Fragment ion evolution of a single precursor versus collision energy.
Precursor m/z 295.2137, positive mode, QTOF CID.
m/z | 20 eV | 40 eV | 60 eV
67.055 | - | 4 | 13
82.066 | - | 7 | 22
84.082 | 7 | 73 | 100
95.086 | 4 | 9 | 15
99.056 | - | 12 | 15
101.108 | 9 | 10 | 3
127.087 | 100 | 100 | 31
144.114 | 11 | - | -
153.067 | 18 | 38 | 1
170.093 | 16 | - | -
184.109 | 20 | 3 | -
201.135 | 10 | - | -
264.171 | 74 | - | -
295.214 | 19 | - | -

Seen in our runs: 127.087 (C6H11N2O+) tops the low-energy scan, 84.082 (C5H10N+) tops the high-energy scan.
1. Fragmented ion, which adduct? [M+H]+
2. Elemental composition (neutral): C15H26N4O2
3. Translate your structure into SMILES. CNC(=O)NC1CCN(C(=O)NCC2=CCCCC2)CC1
